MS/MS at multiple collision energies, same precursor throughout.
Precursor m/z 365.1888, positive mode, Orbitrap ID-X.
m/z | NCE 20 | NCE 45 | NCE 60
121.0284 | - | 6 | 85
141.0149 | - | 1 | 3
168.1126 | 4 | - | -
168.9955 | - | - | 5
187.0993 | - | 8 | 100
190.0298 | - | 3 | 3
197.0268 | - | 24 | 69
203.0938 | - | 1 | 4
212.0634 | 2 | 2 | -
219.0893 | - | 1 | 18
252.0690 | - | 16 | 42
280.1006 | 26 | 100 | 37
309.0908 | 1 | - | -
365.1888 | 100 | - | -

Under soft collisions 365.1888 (C19H29N2O3S+) leads; under hard collisions 187.0993 (C12H13NO+) leads.
Adduct	[M+H]+
Formula	C19H28N2O3S
Smiles	CCS(=O)(=O)c1ccc(C(=O)N2CCCC2CN2CCCCC2)cc1
